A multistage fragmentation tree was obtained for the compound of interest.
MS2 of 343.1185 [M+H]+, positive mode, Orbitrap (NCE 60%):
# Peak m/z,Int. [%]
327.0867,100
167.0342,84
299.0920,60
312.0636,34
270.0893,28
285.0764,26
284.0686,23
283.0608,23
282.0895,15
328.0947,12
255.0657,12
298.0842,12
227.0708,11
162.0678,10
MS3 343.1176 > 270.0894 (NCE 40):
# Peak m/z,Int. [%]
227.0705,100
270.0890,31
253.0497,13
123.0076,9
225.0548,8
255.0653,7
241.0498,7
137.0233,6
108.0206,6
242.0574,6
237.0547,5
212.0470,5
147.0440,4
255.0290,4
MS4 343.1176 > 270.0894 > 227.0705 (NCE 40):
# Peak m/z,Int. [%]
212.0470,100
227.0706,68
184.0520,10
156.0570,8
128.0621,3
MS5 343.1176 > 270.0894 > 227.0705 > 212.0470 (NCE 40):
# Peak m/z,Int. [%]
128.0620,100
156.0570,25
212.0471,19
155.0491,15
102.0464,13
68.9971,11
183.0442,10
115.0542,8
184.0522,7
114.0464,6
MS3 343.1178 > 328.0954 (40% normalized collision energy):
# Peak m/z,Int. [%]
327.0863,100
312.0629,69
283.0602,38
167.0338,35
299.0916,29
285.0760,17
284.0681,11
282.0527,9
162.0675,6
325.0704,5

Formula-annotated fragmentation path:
C19H19O6+ -(C3H5O2)-> C16H14O4+ -(C2H3O)-> C14H11O3+ -(CH3)-> C13H8O3+
C19H19O6+ -(CH3)-> C18H16O6+
Q: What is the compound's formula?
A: C19H18O6
Q: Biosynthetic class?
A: Shikimates and Phenylpropanoids; Flavonoids; Flavones
Q: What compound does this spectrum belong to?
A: 5,7,3',4'-Tetramethoxyflavone
Q: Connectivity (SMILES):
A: COc1cc(OC)c2c(=O)cc(-c3ccc(OC)c(OC)c3)oc2c1
Q: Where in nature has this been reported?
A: Kaempferia parviflora, Boesenbergia rotunda, among others
